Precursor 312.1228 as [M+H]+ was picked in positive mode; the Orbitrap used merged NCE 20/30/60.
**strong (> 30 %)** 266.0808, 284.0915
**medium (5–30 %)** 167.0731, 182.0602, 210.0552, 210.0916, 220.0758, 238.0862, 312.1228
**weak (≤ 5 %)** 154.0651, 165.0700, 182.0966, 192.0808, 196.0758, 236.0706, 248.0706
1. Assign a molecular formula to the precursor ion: C18H18NO4+
2. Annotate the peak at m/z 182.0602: C12H8NO+
3. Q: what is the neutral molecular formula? C18H17NO4
4. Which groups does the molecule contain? ester; ketone; benzene ring; pyridine
5. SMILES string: c1cccc(-n2c3c(cc(C(=O)OCC)c2=O)C(=O)CCC3)c1
6. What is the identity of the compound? ethyl 2,5-dioxo-1-phenyl-1,2,5,6,7,8-hexahydro-3-quinolinecarboxylate
